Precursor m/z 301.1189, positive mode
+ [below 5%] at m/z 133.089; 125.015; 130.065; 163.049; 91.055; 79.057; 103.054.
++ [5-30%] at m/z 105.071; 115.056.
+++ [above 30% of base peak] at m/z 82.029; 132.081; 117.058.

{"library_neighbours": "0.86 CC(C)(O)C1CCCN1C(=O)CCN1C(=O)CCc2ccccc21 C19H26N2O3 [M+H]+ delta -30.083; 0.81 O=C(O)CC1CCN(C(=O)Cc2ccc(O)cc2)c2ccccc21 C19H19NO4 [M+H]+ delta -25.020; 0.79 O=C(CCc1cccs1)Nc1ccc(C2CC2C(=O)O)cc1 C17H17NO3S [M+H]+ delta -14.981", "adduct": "[M+H]+", "neutral_mass": "300.1110", "candidate_formulas": "C16H16N2O4 (+2.1 ppm), C12H20F3O3P (+4.7 ppm), C14H13FN6O (-6.2 ppm), C16H16F4O (-7.0 ppm), C16H17ClN4 (-8.5 ppm); 42 CHNOPSFCl formulas within 10 ppm", "formula": "C16H16N2O4", "precursor_ion": "C16H17N2O4+", "fragments": "133.089 C9H11N+, 132.081 C9H10N+, 117.058 C8H7N+, 115.056 C9H7+, 105.071 C8H9+, 82.029 C4H4NO+", "diagnostic_ions": "91.055 = benzyl/tropylium", "groups": "carboxylic acid, amide, benzene ring", "smiles": "o1nc(C)c(C(=O)N2CCc3ccccc3C2C(=O)O)c1C", "instrument": "Bruker timsTOF Pro 2", "collision_energy": "60 eV", "ccs": "165.9"}
